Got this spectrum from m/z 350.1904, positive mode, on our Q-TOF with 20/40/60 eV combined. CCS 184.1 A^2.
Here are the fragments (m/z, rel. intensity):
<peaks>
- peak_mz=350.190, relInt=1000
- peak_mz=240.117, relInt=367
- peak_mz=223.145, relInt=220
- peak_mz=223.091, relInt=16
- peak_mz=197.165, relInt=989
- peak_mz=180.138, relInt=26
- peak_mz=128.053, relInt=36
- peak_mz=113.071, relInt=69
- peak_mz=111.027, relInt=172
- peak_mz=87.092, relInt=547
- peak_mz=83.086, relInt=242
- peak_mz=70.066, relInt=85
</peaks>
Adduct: [M+H]+
Neutral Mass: 349.1824
Fragments: 240.117 C11H18N3OS+; 223.145 C12H19N2O2+; 197.165 C11H21N2O+; 113.071 C5H9N2O+; 111.027 C6H7S+; 87.092 C4H11N2+; 83.086 C6H11+; 70.066 C4H8N+
Diagnostic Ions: 70.066 = pyrrolinium (proline/pyrrolidine immonium)
Formula: C18H27N3O2S
Rdbe: 7
Smiles: O=C(NCCc1cccs1)NC1CCN(C(=O)C2CCCCC2)C1
